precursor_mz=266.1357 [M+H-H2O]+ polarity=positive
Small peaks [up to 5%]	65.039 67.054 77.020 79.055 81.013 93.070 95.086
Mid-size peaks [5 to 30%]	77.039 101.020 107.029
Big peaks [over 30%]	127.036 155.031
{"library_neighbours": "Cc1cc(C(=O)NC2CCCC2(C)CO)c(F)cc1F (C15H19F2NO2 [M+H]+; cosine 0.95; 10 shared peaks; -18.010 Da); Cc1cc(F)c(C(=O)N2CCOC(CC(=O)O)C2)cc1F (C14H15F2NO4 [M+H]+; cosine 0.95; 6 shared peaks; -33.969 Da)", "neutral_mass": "283.1384", "candidate_formulas": "C10H17N7O3 (-1.1 ppm), C15H19F2NO2 (+2.1 ppm), C15H22FNOS (-5.7 ppm), C18H18FNO (+6.2 ppm); 17 CHNOPSFCl formulas within 10 ppm", "formula": "C15H19F2NO2", "precursor_ion": "C15H18F2NO+", "fragments": "155.031 C8H5F2O+; 127.036 C7H5F2+; 107.029 C7H4F+", "smiles": "Cc1cc(C(=O)NCC2CCCC(O)C2)c(F)cc1F", "name": "2,4-difluoro-N-[(3-hydroxycyclohexyl)methyl]-5-methylbenzamide", "instrument": "Bruker timsTOF Pro 2", "collision_energy": "60 eV", "ccs": "158.2"}
